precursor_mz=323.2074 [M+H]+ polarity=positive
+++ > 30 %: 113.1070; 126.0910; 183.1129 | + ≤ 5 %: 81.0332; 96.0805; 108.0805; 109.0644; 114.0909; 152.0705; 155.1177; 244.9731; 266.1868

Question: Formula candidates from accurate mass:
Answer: C16H26N4O3 (-1.1 ppm), C10H27N8O2P (+2.1 ppm), C16H29ClF2N2 (+4.3 ppm); 10 CHNOPSFCl formulas within 5 ppm
Question: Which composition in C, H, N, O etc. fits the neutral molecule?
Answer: C16H26N4O3
Question: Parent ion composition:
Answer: C16H27N4O3+
Question: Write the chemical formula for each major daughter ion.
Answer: 183.1129 C9H15N2O2+; 126.0910 C7H12NO+; 113.1070 C6H13N2+
Question: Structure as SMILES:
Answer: CC(C)CCc1noc(CNC2C(=O)NCC23CCOCC3)n1
Question: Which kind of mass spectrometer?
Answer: Orbitrap ID-X
Question: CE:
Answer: 30% (normalized)
